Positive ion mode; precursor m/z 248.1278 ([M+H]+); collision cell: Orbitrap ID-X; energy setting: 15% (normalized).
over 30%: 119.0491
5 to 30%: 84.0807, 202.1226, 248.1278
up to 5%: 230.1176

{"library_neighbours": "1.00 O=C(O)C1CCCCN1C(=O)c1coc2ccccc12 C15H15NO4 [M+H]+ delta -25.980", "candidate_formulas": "C12H19F2NS (-0.4 ppm), C14H17NO3 (-1.3 ppm), C9H18ClN5O (+2.2 ppm); 7 CHNOPSFCl formulas within 5 ppm", "formula": "C14H17NO3", "fragments": "202.1226 C13H16NO+; 119.0491 C8H7O+; 84.0807 C5H10N+", "diagnostic_ions": "84.0807 = tetrahydropyridinium (piperidine type)", "groups": "carboxylic acid, amide, benzene ring, piperidine", "smiles": "Cc1cccc(C(=O)N2CCCCC2C(=O)O)c1", "name": "1-(3-METHYLBENZOYL)PIPERIDINE-2-CARBOXYLIC ACID"}
